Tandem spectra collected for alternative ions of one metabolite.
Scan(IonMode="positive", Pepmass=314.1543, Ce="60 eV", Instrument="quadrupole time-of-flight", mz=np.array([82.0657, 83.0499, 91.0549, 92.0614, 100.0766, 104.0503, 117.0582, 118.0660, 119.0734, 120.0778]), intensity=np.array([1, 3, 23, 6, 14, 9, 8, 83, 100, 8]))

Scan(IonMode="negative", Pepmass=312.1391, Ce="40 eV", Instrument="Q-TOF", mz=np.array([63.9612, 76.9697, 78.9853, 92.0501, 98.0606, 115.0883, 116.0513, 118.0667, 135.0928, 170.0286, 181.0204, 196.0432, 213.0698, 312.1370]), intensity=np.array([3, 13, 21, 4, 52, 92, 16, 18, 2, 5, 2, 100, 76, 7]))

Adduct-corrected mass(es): 313.1470 from 314.1543 as [M+H]+; 313.1464 from 312.1391 as [M-H]-.
Q: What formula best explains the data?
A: C14H23N3O3S
Q: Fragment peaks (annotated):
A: from the [M+H]+ precursor, 119.0734 C8H9N+; 118.0660 C8H8N+; 117.0582 C8H7N+; 100.0766 C5H10NO+; 91.0549 C7H7+
Q: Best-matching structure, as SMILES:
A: CC(N)CCC(=O)NC(C)c1ccccc1NS(C)(=O)=O
